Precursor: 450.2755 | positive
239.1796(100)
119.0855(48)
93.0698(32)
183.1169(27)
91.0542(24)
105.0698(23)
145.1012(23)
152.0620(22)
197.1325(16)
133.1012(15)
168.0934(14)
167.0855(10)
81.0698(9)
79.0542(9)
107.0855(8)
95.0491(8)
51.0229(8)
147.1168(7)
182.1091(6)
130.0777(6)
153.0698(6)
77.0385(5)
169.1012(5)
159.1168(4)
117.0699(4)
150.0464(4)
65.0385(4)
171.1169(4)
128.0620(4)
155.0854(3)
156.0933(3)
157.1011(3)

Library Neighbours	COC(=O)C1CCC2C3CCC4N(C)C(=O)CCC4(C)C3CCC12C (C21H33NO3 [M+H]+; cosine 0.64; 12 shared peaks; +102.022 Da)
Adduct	[M+H]+
Formula	C27H35N3O3
Precursor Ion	C27H36N3O3+
Fragments	239.1796 C18H23+; 119.0855 C9H11+; 93.0698 C7H9+
Groups	amide; imide; urea; benzene ring; piperidine
Smiles	Cc1ccc(C23CC4CC(CC(C(=O)N5CCC6(CC5)NC(=O)N(C)C6=O)(C4)C2)C3)cc1C
Instrument	Orbitrap ID-X, MSn scans merged into one pseudo-MS2
Collision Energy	stepped or merged NCE 20/30/40/60
